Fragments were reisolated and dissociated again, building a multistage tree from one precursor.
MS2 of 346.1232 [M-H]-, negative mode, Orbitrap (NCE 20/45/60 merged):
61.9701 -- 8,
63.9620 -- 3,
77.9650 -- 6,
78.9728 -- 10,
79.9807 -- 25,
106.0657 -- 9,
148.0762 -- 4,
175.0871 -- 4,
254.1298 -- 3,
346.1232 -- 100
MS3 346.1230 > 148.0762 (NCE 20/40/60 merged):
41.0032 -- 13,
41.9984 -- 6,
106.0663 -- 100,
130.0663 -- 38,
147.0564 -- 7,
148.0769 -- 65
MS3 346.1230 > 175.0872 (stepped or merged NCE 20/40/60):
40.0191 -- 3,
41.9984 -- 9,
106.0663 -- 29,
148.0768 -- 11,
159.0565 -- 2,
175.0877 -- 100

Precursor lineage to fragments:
C17H20N3O3S- -(C8H10N2O2S)-> C9H10NO-
C17H20N3O3S- -(C7H9NO2S)-> C10H11N2O-
Write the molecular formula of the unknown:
C17H21N3O3S
Enter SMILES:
C(=O)(c1cccc(S(N)(=O)=O)c1C)N1CCCC1c1cccn1C
